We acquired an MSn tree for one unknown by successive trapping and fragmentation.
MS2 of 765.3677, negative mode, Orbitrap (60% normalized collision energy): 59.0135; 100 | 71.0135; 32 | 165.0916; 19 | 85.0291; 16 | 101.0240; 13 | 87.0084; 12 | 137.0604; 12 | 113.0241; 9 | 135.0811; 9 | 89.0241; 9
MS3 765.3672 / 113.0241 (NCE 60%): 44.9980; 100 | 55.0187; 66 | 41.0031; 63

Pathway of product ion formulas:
C39H57O15-, minus C34H52O12 gives C5H5O3-
ADDUCT: [M+HCOO]-
FORMULA: C38H56O13
NP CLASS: Terpenoids; Triterpenoids
SMILES: C(=O)(C=CC(C)(C)OC(C)=O)C(C)(O)C1C(O)CC2(C)C3CC=C4C(CC(OC5OC(CO)C(O)C(O)C5O)C(=O)C4(C)C)C3(C)C(=O)CC12C
NAME: Arvenin I
